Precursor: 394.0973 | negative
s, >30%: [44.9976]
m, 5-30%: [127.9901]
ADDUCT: [M+HCOO]-
FORMULA: C17H17ClFN3O2
GROUPS: urea; benzene ring; pyridine; pyrrolidine; aryl fluoride; aryl chloride
SMILES: O=C(NCc1ccc(F)cc1)N1CCC(Oc2ccncc2Cl)C1
INSTRUMENT: Orbitrap ID-X
COLLISION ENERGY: 60% (normalized)
